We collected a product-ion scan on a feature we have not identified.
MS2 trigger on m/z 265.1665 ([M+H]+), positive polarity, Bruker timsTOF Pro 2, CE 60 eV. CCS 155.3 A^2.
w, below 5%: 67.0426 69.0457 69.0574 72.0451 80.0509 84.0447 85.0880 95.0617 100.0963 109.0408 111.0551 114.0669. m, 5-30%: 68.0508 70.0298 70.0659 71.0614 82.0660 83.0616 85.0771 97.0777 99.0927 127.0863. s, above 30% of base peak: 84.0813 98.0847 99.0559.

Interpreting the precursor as [M+H]+ gives M = 265.1665 - 1.0073, i.e. 264.1592 Da.
Note: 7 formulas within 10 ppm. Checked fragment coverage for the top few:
C10H21FN4O3 -2.1 ppm, 98%
C13H20N4O2 +2.3 ppm, 100%
C11H25N2O3P -4.0 ppm, 97%
C12H25ClN2O2 -4.7 ppm, 46%
C8H21ClN8 +5.5 ppm, 91%
Parsimony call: C13H20N4O2 (+2.3 ppm, RDBE 6) beats C10H21FN4O3, which covers the fragments equally but needs more heteroatom kinds.
Taking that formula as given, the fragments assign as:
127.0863 C6H11N2O+, loss of C7H10N2O
99.0927 C5H11N2+, loss of C8H10N2O2
98.0847 C5H10N2+, loss of C8H11N2O2
85.0771 C4H9N2+, loss of C9H12N2O2
84.0813 C5H10N+, loss of C8H11N3O2
70.0659 C4H8N+, loss of C9H13N3O2
70.0298 C3H4NO+, loss of C10H17N3O
Cleavage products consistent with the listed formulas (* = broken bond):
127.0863 *C(=O)N1CCCN(*)CC1
99.0927 *N1CCCN(*)CC1
98.0847 *N1CCCN(*)CC1
70.0298 *N(*)C(=O)CC
Final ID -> CCC(=O)N1CCCN(c2nc(C3CC3)no2)CC1 | C13H20N4O2
